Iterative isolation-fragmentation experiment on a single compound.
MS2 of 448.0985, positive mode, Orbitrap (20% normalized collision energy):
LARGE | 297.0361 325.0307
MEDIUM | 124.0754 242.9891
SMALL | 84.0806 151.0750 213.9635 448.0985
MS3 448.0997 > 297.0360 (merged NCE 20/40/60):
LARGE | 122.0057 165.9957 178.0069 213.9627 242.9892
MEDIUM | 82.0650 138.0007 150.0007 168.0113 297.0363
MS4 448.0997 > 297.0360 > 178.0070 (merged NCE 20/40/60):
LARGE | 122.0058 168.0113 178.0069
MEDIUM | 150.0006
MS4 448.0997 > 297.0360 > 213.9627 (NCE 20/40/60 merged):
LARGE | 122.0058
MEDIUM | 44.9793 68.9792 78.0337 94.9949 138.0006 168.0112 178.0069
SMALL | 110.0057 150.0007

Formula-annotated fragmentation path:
C20H22N3O5S2+ -(C8H9NO2)-> C12H13N2O3S2+ -(C5H9N)-> C7H4NO3S2+
Give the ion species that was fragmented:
[M+H]+
Which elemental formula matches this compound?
C20H21N3O5S2
Elucidated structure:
COc1cccc(NC(=O)C2CCN(S(=O)(=O)c3ccc4[nH]c(=O)sc4c3)CC2)c1
